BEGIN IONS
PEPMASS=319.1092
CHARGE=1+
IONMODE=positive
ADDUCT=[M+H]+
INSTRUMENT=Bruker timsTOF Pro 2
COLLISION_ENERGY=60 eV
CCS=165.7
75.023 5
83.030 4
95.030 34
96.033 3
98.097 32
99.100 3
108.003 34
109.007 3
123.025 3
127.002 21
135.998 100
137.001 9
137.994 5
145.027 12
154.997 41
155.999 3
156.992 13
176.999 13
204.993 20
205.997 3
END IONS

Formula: C14H17F3N2OS
Smiles: O=C(NCC1CCNCC1)c1ccccc1SC(F)(F)F
